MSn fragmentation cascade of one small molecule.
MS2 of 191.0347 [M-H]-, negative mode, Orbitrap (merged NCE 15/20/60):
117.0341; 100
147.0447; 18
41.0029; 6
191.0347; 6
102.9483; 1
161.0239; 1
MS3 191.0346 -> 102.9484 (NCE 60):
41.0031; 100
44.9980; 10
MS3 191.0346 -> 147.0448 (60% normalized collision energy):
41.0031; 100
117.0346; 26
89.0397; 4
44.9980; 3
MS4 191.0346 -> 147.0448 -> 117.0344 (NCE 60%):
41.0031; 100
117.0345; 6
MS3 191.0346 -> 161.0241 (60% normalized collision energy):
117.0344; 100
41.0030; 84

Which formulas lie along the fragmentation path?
C10H7O4- -(CO2)-> C9H7O2- -(CH2O)-> C8H5O-
C10H7O4- -(CH2O)-> C9H5O3-
FORMULA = C10H8O4
SMILES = O=C(O)c1oc2ccccc2c1CO
